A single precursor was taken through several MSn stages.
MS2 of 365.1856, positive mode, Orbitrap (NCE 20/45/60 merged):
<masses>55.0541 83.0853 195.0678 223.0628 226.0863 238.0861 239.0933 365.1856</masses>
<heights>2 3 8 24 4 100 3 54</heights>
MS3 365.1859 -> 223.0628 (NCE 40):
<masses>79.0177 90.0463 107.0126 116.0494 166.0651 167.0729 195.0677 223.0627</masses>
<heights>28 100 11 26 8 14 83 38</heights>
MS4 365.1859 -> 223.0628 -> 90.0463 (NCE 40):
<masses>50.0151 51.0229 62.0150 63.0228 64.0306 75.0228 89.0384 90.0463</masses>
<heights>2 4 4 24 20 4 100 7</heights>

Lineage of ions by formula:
C22H25N2O3+ -(C8H16NO)-> C14H9NO2+ -(C7H3NO2)-> C7H6+
By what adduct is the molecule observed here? [M+H]+. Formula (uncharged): C22H24N2O3. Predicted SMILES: COc1ccc2oc(-c3ccc(CNC(=O)C4CCCCC4)cc3)nc2c1.
